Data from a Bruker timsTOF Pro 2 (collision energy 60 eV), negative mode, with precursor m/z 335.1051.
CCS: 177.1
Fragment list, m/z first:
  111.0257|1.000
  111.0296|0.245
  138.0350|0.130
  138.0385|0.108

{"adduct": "[M+HCOO]-", "candidate_formulas": "C15H15FN2O3 (+0.8 ppm), C16H19O3P (-1.0 ppm), C17H19ClO2 (-1.6 ppm), C9H21Cl2FN4O (-2.6 ppm), C10H19ClN6S (-4.0 ppm); 40 CHNOPSFCl formulas within 10 ppm", "formula": "C15H15FN2O3", "smiles": "O=C(NCc1ccoc1)NC1CCOc2ccc(F)cc21"}
